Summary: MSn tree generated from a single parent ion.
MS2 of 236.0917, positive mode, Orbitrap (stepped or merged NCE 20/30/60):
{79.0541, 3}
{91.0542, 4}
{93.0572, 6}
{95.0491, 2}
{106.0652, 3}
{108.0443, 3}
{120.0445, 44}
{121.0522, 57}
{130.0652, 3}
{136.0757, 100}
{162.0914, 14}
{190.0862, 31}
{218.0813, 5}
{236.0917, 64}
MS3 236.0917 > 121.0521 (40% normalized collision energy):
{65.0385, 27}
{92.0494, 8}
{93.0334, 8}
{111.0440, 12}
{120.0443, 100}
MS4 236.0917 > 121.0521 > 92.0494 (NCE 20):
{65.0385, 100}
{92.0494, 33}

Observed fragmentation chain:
C12H14NO4+ -(C5H7O3)-> C7H7NO+ -(CHO)-> C6H6N+
Ion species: [M+H]+. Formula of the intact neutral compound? C12H13NO4. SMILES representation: COc1ccccc1N1CC(C(=O)O)CC1=O.
